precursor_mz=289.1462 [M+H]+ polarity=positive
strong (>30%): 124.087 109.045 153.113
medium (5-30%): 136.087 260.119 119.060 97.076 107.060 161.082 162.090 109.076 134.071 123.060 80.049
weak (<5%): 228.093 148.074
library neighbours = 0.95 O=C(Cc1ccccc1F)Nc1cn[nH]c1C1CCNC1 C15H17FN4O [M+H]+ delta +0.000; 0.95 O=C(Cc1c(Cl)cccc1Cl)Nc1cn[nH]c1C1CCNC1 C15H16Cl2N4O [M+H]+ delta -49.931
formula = C15H17FN4O
fragments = 153.113 C7H13N4+; 124.087 C6H10N3+; 109.045 C7H6F+
rdbe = 9
smiles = O=C(Cc1cccc(F)c1)Nc1cn[nH]c1C1CCNC1
instrument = Orbitrap ID-X
collision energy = 45% (normalized)
